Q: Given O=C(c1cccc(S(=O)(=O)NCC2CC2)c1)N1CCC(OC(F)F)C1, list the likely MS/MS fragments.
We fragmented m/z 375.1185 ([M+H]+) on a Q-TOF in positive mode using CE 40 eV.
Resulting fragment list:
105.0339:100 C7H5O+; 168.9964:89; 184.0071:81; 238.0541:75; 121.0288:53; 172.0760:33 C11H10NO+; 190.0872:24; 162.0906:13 C10H12NO+; 104.0265:11; 196.0054:11 C8H6NO3S+; 77.0389:10 C6H5+; 173.0833:8 C11H11NO+
CCS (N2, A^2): 189.8
